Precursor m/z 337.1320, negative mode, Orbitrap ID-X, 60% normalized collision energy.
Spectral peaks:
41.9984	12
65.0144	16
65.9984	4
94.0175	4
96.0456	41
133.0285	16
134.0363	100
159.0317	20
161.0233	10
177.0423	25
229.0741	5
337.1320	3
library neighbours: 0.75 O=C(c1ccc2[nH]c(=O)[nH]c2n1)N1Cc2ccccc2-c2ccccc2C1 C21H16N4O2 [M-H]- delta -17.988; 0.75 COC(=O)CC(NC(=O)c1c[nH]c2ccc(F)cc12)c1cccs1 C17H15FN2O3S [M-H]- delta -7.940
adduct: [M-H]-
candidate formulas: C12H23ClF4N2O2 (+2.5 ppm), C18H18N4O3 (+4.1 ppm), C16H20F2N4S (+4.7 ppm); 27 CHNOPSFCl formulas within 5 ppm
formula: C18H18N4O3
precursor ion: C18H17N4O3-
smiles: O=C(NCC1(C(O)c2ccccc2)CC1)c1c[nH]n2c(=O)ccnc12
